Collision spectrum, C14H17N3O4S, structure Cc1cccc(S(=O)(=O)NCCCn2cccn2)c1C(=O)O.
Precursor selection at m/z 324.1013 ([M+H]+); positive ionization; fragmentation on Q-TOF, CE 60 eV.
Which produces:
77.039:100 [C6H5+]|79.055:30 [C6H7+]|81.045:39 [C4H5N2+]|89.039:30 [C7H5+]|90.047:36 [C7H6+]|91.055:93 [C7H7+]|107.050:29 [C7H7O+]|109.076:54 [C6H9N2+]|116.050:41|117.057:25|118.042:87|135.044:35 [C8H7O2+]|165.002:35 [C8H5O2S+]|183.012:71 [C8H7O3S+]|210.022:26 [C9H8NO3S+]
